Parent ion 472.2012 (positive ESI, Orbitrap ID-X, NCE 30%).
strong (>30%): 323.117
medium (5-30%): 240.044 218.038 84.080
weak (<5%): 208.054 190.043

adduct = [M+H]+
fragments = 323.117 C14H19N4O3S+; 240.044 C9H10N3O3S+; 84.080 C5H10N+
diagnostic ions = 84.080 = tetrahydropyridinium (piperidine type)
formula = C23H29N5O4S
groups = amide, methoxy, sulfonamide, benzene ring, piperidine
smiles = CCc1ccccc1NC(=O)C1CCCCN1S(=O)(=O)c1ccc2c(c1)nnn2CCOC
